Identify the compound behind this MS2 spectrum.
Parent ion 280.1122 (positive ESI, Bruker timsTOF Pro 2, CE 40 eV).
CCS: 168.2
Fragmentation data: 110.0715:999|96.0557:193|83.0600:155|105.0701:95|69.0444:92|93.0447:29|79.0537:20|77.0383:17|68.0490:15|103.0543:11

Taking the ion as [M+H]+, the neutral mass is 280.1122 - 1.0073 = 279.1049 Da.
Taking C13H17N3O2S from the 24 candidates at 10 ppm (+2.8 ppm error, RDBE 7).
Explained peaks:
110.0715 C5H8N3+, loss of C8H10O2S
105.0701 C8H9+, loss of C5H9N3O2S
96.0557 C4H6N3+, loss of C9H12O2S
83.0600 C4H7N2+, loss of C9H11NO2S
69.0444 C3H5N2+, loss of C10H13NO2S
Correct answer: O=S(=O)(c1ccc(C)c(C)c1)N(C)c1cnn(C)c1 with formula C13H17N3O2S
